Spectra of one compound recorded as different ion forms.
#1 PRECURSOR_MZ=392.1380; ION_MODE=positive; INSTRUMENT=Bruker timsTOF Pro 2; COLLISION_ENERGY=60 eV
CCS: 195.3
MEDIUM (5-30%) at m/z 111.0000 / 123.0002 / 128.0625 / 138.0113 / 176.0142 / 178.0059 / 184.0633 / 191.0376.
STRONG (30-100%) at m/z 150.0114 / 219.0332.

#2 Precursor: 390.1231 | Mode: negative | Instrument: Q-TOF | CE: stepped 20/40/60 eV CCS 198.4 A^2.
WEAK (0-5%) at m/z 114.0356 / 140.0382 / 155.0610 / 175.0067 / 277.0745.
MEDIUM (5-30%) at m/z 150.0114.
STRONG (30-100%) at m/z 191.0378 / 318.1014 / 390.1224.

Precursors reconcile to 391.1307 from 392.1380 as [M+H]+; 391.1304 from 390.1231 as [M-H]-.
formula: C19H22ClN3O4
fragments: from the [M-H]- precursor, 318.1014 C16H17ClN3O2-; 191.0378 C10H8ClN2-
smiles: Cc1nn(-c2ccc(Cl)cc2)cc1C(=O)N(CCC(=O)O)C1CCOCC1
